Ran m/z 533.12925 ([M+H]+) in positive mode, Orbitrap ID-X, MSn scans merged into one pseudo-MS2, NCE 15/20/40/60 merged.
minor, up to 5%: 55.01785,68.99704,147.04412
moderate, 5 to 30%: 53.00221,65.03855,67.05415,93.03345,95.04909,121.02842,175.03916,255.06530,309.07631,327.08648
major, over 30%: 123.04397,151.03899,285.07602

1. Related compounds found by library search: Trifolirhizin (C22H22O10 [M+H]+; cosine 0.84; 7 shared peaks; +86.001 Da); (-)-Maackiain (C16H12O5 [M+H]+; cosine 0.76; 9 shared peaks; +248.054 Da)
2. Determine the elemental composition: C25H24O13
3. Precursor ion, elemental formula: C25H25O13+
4. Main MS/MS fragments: 285.07602 C16H13O5+, 175.03916 C10H7O3+, 151.03899 C8H7O3+, 123.04397 C7H7O2+, 53.00221 C3HO+
5. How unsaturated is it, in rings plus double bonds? 14
6. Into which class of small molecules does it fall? Isoflavonoids / Furanoisoflavonoids
7. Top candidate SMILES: O=C(O)CC(=O)OCC1OC(Oc2ccc3c(c2)OCC2c4cc5c(cc4OC32)OCO5)C(O)C(O)C1O
